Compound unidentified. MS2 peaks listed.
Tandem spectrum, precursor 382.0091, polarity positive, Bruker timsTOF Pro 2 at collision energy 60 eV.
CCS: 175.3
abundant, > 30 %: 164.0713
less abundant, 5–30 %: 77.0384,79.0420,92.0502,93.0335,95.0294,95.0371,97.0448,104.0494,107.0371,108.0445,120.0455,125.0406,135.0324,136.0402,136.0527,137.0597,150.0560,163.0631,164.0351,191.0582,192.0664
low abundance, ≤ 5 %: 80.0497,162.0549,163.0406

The [M+H]+ assignment implies a neutral mass of 382.0091 - 1.0073 = 381.0018 Da.
Elemental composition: C16H13BrFNO4, +1.6 ppm, RDBE 10.
Annotated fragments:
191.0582 C10H9NO3+, loss of C6H5BrFO
163.0631 C9H9NO2+, loss of C7H5BrFO2
137.0597 C8H9O2+, loss of C8H5BrFNO2
125.0406 C7H6FO+, loss of C9H8BrNO3
104.0494 C7H6N+, loss of C9H8BrFO4
97.0448 C6H6F+, loss of C10H8BrNO4
95.0294 C6H4F+, loss of C10H10BrNO4
93.0335 C6H5O+, loss of C10H9BrFNO3
77.0384 C6H5+, loss of C10H9BrFNO4; phenyl
Our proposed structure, O=C(COc1ccccc1F)Nc1cc2c(cc1Br)OCCO2, matches the formula C16H13BrFNO4.
